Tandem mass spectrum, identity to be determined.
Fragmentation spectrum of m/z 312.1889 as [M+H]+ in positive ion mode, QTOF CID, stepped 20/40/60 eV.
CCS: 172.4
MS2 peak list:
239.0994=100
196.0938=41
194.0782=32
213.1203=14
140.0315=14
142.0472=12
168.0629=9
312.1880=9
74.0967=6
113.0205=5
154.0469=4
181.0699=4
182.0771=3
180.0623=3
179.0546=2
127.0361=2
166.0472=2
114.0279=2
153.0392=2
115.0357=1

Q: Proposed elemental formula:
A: C16H23F2N3O
Q: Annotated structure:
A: C1CC(CNC(=O)NC(C)CC)CN1c1ccc(F)c(F)c1
